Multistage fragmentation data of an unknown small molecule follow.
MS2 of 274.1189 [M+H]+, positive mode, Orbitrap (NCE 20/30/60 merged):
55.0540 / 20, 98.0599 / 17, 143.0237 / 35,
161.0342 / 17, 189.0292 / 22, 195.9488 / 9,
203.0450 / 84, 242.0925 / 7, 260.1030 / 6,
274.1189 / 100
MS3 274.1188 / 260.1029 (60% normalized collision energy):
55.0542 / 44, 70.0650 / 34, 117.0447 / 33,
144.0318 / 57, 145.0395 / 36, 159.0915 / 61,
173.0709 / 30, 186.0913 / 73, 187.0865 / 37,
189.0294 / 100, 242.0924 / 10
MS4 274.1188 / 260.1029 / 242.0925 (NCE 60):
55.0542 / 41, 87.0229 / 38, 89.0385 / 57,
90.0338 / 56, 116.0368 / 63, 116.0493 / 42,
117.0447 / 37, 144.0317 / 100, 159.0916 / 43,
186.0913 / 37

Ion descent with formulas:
C14H16N3O3+, minus CH2 gives C13H14N3O3+, minus H2O gives C13H12N3O2+
1. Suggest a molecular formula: C14H15N3O3
2. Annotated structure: COC(=O)c1n[nH]c2ccc(C(=O)N3CCCC3)cc12
